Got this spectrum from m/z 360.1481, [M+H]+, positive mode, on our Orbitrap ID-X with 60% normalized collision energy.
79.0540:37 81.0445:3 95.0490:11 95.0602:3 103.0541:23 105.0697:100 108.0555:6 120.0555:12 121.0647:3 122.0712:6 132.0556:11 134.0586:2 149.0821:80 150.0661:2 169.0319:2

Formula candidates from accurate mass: C14H19F2N5O4 (+0.9 ppm), C10H24ClFN7O2P (+1.8 ppm), C17H21N5O2S (-2.2 ppm); 34 CHNOPSFCl formulas within 5 ppm
Write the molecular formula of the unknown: C17H21N5O2S
Formula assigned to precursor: C17H22N5O2S+
What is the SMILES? Cc1cc2c(NC(C)c3cccc(S(=O)(=O)N(C)C)c3)nccn2n1
